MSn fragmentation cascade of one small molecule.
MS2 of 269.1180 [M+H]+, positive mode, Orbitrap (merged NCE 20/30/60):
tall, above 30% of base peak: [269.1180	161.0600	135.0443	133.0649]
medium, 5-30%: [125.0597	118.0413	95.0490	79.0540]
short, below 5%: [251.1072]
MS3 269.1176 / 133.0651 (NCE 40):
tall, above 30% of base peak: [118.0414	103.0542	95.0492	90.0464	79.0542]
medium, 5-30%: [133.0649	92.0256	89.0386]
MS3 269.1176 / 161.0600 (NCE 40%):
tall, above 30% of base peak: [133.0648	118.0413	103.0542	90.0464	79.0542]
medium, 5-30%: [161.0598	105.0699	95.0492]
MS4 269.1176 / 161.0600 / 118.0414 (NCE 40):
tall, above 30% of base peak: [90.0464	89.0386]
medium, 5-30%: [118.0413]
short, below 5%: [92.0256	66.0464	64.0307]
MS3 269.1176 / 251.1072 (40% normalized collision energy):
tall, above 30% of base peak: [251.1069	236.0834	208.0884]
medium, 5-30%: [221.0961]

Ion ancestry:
C17H17O3+, minus C8H8O2 gives C9H9O+
C17H17O3+, minus C7H8O gives C10H9O2+, minus C2H3O gives C8H6O+
C17H17O3+, minus H2O gives C17H15O2+
- Based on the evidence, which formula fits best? C17H16O3
- Class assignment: Linear 1,3-diarylpropanoids / Chalcones and dihydrochalcones
- What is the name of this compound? 4,4'-Dimethoxychalcone
- Assigned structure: COc1ccc(C=CC(=O)c2ccc(OC)cc2)cc1
